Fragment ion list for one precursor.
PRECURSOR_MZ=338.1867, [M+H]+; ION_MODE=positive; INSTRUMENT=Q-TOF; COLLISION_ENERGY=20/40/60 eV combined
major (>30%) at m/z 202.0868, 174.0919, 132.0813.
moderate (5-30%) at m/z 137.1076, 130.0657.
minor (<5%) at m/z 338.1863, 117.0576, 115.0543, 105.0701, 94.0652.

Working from [M+H]+: M = 338.1867 - 1.0073 = 337.1794 Da.
Formula: C20H23N3O2, +1.2 ppm, RDBE 11 (one of 30 candidates at 10 ppm).
Can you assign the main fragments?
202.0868 C12H12NO2+, loss of C8H12N2
174.0919 C11H12NO+, loss of C9H12N2O
137.1076 C8H13N2+, loss of C12H11NO2
132.0813 C9H10N+, loss of C11H14N2O2
130.0657 C9H8N+, loss of C11H16N2O2
94.0652 C6H8N+, loss of C14H16N2O2
These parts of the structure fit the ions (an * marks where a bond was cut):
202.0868 *C(=O)C1Cc2ccccc2CN1C(C)=O
174.0919 *C1Cc2ccccc2CN1C(C)=O
137.1076 *N(C)CCc1ccccn1
132.0813 *C1Cc2ccccc2CN1*
Answer: (3S)-2-acetyl-N-methyl-N-[2-(pyridin-2-yl)ethyl]-1,2,3,4-tetrahydroisoquinoline-3-carboxamide; C20H23N3O2; CC(=O)N1Cc2ccccc2CC1C(=O)N(C)CCc1ccccn1
